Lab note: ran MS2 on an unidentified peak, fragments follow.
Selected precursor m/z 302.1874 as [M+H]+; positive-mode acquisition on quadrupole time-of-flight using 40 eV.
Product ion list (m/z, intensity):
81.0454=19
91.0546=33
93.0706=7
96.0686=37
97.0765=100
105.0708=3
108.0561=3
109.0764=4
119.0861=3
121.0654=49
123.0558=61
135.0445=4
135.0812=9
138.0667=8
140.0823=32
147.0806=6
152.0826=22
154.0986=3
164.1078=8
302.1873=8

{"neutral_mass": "301.1790", "precursor_ion": "C17H24N3O2+", "fragments": "152.0826 C7H10N3O+, 140.0823 C6H10N3O+, 135.0812 C9H11O+, 123.0558 C6H7N2O+, 97.0765 C5H9N2+, 96.0686 C5H8N2+, 91.0546 C7H7+, 81.0454 C4H5N2+", "formula": "C17H23N3O2", "rdbe": "8", "groups": "amide, methoxy, benzene ring, pyrazole", "smiles": "O(C)c1ccccc1C(C)(C)CNC(=O)c1cc(C)nn1C"}
